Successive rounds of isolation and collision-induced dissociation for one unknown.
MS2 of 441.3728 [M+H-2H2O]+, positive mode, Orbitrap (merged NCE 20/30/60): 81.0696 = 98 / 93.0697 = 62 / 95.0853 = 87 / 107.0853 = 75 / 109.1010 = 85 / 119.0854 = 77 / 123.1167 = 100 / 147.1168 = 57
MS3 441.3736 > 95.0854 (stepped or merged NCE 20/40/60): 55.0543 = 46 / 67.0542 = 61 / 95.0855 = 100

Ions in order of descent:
C30H49O2+ -(C23H38O2)-> C7H11+
FORMULA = C30H52O4
NP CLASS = Terpenoids / Triterpenoids
SMILES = CC(C)=CCCC(C)(O)C1CCC2(C)C1C(O)CC1C3(C)CCC(O)C(C)(C)C3C(O)CC12C
NAME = Protopanaxatriol
REPORTED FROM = Panax ginseng
